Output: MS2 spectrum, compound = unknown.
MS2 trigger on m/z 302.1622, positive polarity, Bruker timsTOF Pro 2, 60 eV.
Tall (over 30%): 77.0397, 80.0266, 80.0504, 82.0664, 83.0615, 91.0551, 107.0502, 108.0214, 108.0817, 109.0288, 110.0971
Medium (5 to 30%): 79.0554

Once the [M+H]+ adduct is accounted for, M = 302.1622 - 1.0073 = 301.1549 Da.
Got 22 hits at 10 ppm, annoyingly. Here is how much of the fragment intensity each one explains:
C12H20FN5O3 -0.3 ppm, 100%
C13H24N3O3P -2.0 ppm, 100%
C14H24ClN3O2 -2.6 ppm, 100%
C15H19N5O2 +3.5 ppm, 100%
C10H20ClN9 +6.3 ppm, 100%
Same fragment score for C15H19N5O2 and C10H20ClN9; reported formula C15H19N5O2 (error +3.5 ppm, RDBE 9).
Fragment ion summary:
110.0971 C7H12N+, loss of C8H8N4O2
109.0288 C6H5O2+, loss of C9H15N5
108.0817 C7H10N+, loss of C8H10N4O2
107.0502 C7H7O+, loss of C8H13N5O
83.0615 C4H7N2+, loss of C11H13N3O2
82.0664 C5H8N+, loss of C10H12N4O2
80.0504 C5H6N+, loss of C10H14N4O2
80.0266 C3H2N3+, loss of C12H18N2O2
77.0397 C6H5+, loss of C9H15N5O2
Answer: C15H19N5O2, C1CC(NC(=O)c2ccc(Cn3ccnn3)o2)C2(CCC2)N1
